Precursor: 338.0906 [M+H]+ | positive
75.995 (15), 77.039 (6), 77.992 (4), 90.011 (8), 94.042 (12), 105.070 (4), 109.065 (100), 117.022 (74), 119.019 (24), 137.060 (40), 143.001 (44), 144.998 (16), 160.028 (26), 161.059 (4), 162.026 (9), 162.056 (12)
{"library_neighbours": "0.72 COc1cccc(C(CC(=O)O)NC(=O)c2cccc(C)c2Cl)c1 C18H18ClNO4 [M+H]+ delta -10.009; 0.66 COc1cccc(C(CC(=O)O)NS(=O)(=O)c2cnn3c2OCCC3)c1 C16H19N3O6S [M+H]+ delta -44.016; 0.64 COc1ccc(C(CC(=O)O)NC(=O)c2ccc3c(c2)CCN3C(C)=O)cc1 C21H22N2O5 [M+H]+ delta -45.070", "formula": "C15H16ClN3O4", "smiles": "Cn1ncc(Cl)c1C(=O)NC(CC(=O)O)c1cccc(OC)c1", "instrument": "Bruker timsTOF Pro 2", "collision_energy": "40 eV", "ccs": "181.2"}
